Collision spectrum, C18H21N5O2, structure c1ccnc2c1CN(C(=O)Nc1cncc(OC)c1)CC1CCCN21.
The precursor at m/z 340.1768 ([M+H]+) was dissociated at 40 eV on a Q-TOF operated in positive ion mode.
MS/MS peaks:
108.033 3
121.077 4 C7H9N2+
136.027 6
151.051 100 C7H7N2O2+
161.108 4 C10H13N2+
162.106 2
173.108 23 C11H13N2+
190.135 18 C11H16N3+
CCS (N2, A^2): 179.4
